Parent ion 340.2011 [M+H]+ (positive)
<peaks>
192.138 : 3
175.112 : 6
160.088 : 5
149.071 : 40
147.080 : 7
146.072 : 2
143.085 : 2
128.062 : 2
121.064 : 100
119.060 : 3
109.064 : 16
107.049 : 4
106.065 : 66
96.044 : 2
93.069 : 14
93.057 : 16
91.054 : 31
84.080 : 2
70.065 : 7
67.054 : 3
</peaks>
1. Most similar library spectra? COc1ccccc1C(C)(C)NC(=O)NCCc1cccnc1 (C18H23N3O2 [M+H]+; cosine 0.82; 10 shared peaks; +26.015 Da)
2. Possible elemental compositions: C15H26ClN7 (0.0 ppm), C15H25F4N3O (+1.3 ppm), C20H25N3O2 (-2.5 ppm), C13H30FN5S2 (+3.4 ppm); 14 CHNOPSFCl formulas within 5 ppm
3. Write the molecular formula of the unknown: C20H25N3O2
4. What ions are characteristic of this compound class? 91.054 = benzyl/tropylium, 70.065 = pyrrolinium (proline/pyrrolidine immonium)
5. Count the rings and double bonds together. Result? 10
6. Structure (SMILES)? COc1ccccc1CC1CCCN1C(=O)NCCc1cccnc1
7. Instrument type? Orbitrap ID-X
8. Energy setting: NCE 60%
